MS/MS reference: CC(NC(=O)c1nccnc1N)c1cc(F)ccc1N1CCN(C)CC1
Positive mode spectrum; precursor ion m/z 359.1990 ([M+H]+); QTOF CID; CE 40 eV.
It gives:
122.036,13%;136.057,14%;150.072,17%;162.072,14%;163.079,17%;178.103,100%;206.122,50%;221.146,43%
CCS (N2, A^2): 182.8
